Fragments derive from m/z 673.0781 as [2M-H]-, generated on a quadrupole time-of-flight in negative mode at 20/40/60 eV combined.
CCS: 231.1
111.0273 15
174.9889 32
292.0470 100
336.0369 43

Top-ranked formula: C15H15NO4S2
Unsaturation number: 9
Structural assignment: c1ccc2c(c1)C(C(=O)O)CN2S(=O)(=O)c1ccc(CC)s1
What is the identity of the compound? 1-[(5-ethylthiophen-2-yl)sulfonyl]-2,3-dihydro-1H-indole-3-carboxylic acid
